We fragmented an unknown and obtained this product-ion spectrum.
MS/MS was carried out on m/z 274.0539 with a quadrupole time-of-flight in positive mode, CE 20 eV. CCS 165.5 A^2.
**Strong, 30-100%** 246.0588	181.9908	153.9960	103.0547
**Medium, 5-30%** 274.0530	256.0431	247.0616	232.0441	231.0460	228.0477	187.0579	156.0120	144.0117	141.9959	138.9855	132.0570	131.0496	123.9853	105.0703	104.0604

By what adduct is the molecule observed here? [M+H]+
Uncharged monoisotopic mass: 273.0460
What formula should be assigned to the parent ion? C14H12NO3S+
Major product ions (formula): 256.0431 C14H10NO2S+, 246.0588 C13H12NO2S+, 232.0441 C12H10NO2S+, 228.0477 C13H10NOS+, 181.9908 C7H4NO3S+, 153.9960 C6H4NO2S+, 141.9959 C5H4NO2S+, 103.0547 C8H7+
What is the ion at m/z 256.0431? C14H10NO2S+
Name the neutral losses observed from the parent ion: H2O (water) to 256.0431; CO (carbon monoxide) to 246.0588; CH2O2 (formic acid (or H2O + CO)) to 228.0477
Which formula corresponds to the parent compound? C14H11NO3S
Degrees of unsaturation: 10
Does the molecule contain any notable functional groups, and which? carboxylic acid; amide; benzene ring; thiophene
Translate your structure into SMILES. O=C(O)c1csc(NC(=O)C2Cc3ccccc32)c1
